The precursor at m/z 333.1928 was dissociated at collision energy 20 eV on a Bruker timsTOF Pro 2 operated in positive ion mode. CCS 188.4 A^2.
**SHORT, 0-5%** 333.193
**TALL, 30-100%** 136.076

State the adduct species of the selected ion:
[M+H]+
Exact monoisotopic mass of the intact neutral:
332.1848
Molecular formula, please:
C17H24N4O3
Assign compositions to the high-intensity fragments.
136.076 C8H10NO+
Which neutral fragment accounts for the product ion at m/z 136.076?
C9H15N3O2
Compute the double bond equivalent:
8
What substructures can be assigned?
amide, alcohol
Connectivity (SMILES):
Cc1noc(C2CC(O)C(CNC(=O)c3cc(C)n(C)c3C)C2)n1
